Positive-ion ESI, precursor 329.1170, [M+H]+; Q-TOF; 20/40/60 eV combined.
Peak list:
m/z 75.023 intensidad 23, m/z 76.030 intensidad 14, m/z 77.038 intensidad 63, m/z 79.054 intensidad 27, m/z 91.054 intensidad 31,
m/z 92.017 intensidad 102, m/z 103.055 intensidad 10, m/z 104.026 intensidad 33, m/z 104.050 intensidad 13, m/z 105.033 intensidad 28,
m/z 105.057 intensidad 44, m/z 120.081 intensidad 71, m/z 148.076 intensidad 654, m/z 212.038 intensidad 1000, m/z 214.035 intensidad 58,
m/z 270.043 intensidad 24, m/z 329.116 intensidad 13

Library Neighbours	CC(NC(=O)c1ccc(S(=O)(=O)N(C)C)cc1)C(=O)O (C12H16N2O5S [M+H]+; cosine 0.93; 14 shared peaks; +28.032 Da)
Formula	C14H20N2O5S
Precursor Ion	C14H21N2O5S+
Fragments	212.038 C9H10NO3S+; 104.026 C7H4O+; 92.017 C2H6NOS+; 91.054 C7H7+; 77.038 C6H5+
Smiles	CC(C)NC(=O)COC(=O)c1ccc(S(=O)(=O)N(C)C)cc1
Name	[(propan-2-yl)carbamoyl]methyl 4-(dimethylsulfamoyl)benzoate
